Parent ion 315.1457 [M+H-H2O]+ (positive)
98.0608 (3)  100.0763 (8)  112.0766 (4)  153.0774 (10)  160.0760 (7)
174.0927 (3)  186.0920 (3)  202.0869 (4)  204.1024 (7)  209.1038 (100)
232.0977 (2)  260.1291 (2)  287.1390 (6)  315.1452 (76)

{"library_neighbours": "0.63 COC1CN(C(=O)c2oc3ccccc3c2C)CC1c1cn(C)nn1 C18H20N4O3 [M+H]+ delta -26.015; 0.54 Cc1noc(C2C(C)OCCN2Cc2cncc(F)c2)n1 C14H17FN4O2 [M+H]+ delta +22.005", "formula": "C16H20N4O4", "fragments": "209.1038 C9H13N4O2+, 153.0774 C6H9N4O+, 100.0763 C5H10NO+", "smiles": "C1COC(Cn2ccnn2)CN1C(=O)COc1ccc(CO)cc1", "instrument": "Bruker timsTOF Pro 2", "collision_energy": "20 eV", "ccs": "162.3"}
